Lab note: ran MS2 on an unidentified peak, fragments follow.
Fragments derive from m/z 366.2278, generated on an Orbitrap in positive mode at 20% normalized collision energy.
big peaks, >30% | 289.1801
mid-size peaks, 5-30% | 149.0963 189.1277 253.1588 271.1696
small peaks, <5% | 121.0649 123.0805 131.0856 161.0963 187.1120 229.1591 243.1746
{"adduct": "[M+NH4]+", "neutral_mass": "348.1937", "formula": "C20H28O5", "class": "Lipids and lipid-like molecules > Fatty Acyls > Eicosanoids", "smiles": "C1=CC(=O)C(CC=CCC)C1(CCCCC1CCC(=O)O1)OC(C)=O"}
